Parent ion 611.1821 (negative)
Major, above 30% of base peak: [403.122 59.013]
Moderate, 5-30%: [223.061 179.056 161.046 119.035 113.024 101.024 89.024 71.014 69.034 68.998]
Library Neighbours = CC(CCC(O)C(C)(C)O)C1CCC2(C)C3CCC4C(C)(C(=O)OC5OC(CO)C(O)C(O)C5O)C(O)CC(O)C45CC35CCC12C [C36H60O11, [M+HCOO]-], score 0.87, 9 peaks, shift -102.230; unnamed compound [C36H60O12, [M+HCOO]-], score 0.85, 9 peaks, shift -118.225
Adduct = [M+HCOO]-
Candidate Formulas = C23H34O16 (-1.4 ppm), C26H32FN2O9P (+1.7 ppm), C22H33Cl2FN6O6 (+2.9 ppm); 333 CHNOPSFCl formulas within 5 ppm
Formula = C23H34O16
Fragments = 403.122 C17H23O11-, 223.061 C11H11O5-, 179.056 C6H11O6-, 101.024 C4H5O3-, 89.024 C3H5O3-, 71.014 C3H3O2-, 69.034 C4H5O-, 59.013 C2H3O2-
Class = Lipids and lipid-like molecules > Prenol lipids > Terpene glycosides
Groups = ester; alcohol; methoxy; glycoside
Smiles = CC=C1C(OC2OC(CO)C(O)C(O)C2O)OC=C(C(=O)OC)C1CC(=O)OC1OC(CO)C(O)C(O)C1O
Name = Methyl glucooleoside
Instrument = Orbitrap ID-X
Collision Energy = stepped or merged NCE 15/20/60
